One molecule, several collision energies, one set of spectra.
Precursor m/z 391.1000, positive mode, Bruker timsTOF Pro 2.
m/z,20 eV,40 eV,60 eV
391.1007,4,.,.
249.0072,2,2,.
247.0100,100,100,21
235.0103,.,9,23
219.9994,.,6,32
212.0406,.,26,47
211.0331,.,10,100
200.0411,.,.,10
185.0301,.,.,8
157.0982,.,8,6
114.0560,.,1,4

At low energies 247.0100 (C12H8ClN2S+) dominates the spectrum; 211.0331 (C12H7N2S+) does so at high energies.
- State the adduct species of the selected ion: [M+H]+
- State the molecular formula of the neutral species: C18H19ClN4O2S
- Proposed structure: CNC(=O)C1CN(Cc2c(-c3ccc(Cl)cc3)nc3sccn23)CCO1
